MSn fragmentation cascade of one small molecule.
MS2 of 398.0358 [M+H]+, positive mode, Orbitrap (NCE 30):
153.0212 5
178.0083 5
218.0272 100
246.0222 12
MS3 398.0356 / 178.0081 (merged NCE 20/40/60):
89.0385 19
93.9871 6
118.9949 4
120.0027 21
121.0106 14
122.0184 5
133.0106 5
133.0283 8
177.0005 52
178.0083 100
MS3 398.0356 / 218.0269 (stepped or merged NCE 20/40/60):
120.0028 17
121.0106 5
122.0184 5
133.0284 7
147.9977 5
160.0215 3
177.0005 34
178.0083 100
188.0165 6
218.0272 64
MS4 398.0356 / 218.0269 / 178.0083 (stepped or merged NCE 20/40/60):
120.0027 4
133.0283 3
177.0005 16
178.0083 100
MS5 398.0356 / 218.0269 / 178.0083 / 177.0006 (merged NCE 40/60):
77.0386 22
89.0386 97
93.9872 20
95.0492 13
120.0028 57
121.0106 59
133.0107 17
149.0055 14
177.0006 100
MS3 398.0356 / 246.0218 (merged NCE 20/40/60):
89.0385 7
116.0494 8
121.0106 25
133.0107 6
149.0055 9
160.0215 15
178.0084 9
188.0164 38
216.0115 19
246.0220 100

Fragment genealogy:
C19H13ClN3O3S+, minus C8H5ClN2O gives C11H8NO2S+, minus C2H2N gives C9H6O2S+, minus H gives C9H5O2S+
1. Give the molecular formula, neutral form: C19H12ClN3O3S
2. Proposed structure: Clc1ccccc1-c1noc(Cc2nc(-c3ccc4c(c3)OCO4)cs2)n1
